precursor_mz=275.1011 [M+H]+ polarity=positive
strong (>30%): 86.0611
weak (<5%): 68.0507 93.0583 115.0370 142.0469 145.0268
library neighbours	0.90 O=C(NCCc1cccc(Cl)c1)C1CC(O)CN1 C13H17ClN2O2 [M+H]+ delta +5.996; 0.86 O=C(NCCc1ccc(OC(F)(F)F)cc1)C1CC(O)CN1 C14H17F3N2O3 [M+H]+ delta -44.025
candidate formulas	C8H15N6O3P (-1.8 ppm), C12H13F3N2O2 (+3.3 ppm), C12H16F2N2OS (-4.8 ppm), C14H14N2O4 (-5.6 ppm), C8H20FN2O3PS (+8.0 ppm); 30 CHNOPSFCl formulas within 10 ppm
formula	C12H13F3N2O2
smiles	O=C(Nc1cccc(C(F)(F)F)c1)C1COCCN1
name	N-[3-(trifluoromethyl)phenyl]morpholine-3-carboxamide
instrument	Bruker timsTOF Pro 2
collision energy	60 eV
ccs	166.6
